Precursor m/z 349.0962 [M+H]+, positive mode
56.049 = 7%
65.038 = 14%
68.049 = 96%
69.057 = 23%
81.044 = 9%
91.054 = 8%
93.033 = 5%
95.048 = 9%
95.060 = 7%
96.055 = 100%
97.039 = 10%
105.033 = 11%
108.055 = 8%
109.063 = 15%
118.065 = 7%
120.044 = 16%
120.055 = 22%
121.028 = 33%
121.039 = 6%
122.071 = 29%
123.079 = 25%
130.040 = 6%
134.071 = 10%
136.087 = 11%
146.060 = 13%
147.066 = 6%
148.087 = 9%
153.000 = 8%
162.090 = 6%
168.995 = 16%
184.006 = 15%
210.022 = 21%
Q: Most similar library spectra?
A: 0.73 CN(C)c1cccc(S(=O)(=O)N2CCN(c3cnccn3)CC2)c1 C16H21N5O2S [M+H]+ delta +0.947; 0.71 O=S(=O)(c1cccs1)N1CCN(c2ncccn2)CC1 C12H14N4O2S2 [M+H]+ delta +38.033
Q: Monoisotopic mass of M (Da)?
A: 348.0892
Q: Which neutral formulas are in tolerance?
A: C15H16N4O4S (-0.9 ppm), C13H10F2N8O2 (-1.6 ppm), C15H22ClFN2S2 (-2.2 ppm), C16H12N8S (-4.7 ppm), C19H8N8 (+5.0 ppm); 55 CHNOPSFCl formulas within 5 ppm
Q: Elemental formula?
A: C15H16N4O4S
Q: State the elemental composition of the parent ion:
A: C15H17N4O4S+
Q: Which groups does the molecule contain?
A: carboxylic acid; sulfonamide; benzene ring; piperazine
Q: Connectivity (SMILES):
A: N1(S(=O)(=O)c2ccccc2C(=O)O)CCN(c2cnccn2)CC1
Q: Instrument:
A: Orbitrap ID-X
Q: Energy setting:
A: NCE 60%
